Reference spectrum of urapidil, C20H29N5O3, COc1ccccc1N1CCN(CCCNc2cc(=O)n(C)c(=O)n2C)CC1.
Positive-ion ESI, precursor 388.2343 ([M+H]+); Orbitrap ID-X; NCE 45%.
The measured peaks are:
70.065 39 C4H8N+
139.087 19
162.092 20 C10H12NO+
190.110 85 C11H14N2O+
196.108 78 C9H14N3O2+
205.134 100 C12H17N2O+
219.150 18 C13H19N2O+
233.166 48 C14H21N2O+
